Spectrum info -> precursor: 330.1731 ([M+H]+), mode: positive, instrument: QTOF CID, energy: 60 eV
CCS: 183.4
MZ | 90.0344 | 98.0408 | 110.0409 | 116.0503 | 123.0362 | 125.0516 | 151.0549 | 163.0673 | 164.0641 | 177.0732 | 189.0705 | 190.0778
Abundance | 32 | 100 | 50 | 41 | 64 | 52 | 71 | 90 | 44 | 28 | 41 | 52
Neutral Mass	329.1652
Precursor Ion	C17H21FN5O+
Fragments	189.0705 C12H10FO+; 177.0732 C11H10FO+; 110.0409 C6H5FN+
Formula	C17H20FN5O
Rdbe	10
Groups	amide; benzene ring; aryl fluoride
Smiles	CC(CC(=O)Nc1cc(-n2nnnc2C2CC2)ccc1F)C1CC1
